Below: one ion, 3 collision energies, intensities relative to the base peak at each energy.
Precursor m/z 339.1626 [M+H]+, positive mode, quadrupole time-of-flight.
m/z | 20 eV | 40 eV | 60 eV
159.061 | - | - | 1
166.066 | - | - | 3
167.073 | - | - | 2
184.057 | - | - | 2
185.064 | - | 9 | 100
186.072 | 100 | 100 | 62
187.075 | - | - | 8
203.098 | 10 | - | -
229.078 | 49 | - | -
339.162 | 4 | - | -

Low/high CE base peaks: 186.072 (C12H9FN+) / 185.064 (C12H8FN+).
Fragments	229.078 C13H10FN2O+, 203.098 C12H12FN2+, 186.072 C12H9FN+, 185.064 C12H8FN+
Formula	C19H19FN4O
Smiles	C(=O)(NCCn1cccc1)NC(c1ccc(F)cc1)c1ccccn1
